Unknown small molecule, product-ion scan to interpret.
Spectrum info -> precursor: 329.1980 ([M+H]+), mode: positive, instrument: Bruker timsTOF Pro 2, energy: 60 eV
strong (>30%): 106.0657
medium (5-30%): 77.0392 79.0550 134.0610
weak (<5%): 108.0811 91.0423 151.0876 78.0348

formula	C18H24N4O2
smiles	CCc1nnc(CC2CCC(NC(=O)c3ccc(C)nc3C)C2)o1
